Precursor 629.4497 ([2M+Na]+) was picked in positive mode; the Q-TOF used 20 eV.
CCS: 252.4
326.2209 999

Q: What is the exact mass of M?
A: 303.2311
Q: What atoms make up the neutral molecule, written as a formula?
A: C18H29N3O
Q: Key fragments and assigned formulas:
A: 326.2209 C18H29N3NaO+
Q: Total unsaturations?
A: 6
